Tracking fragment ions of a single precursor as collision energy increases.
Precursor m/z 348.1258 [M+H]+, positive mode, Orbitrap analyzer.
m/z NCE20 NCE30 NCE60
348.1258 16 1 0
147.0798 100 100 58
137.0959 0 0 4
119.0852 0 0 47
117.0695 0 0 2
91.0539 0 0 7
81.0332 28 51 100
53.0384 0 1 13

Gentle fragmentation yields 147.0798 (C10H11O+) as the main ion, while stronger fragmentation makes 81.0332 (C5H5O+) the main ion.
1. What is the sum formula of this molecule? C18H21NO4S
2. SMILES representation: Cc1cc(C)c(C(=O)N2CC(S(=O)(=O)Cc3ccco3)C2)c(C)c1
